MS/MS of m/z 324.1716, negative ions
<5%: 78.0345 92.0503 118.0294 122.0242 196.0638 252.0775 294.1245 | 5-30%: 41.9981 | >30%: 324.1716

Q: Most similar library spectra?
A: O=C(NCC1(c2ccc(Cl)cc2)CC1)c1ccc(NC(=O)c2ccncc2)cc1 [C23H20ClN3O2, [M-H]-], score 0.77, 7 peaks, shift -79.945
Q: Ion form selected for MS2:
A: [M-H]-
Q: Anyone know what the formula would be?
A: C19H23N3O2
Q: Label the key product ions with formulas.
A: 294.1245 C17H16N3O2-, 252.0775 C14H10N3O2-, 92.0503 C6H6N-, 41.9981 CNO-
Q: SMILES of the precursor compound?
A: CCCN(CCC)C(=O)c1ccc(NC(=O)c2ccncc2)cc1
Q: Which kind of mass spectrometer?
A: Orbitrap ID-X, MSn scans merged into one pseudo-MS2
Q: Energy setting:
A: merged NCE 20/40/45/60
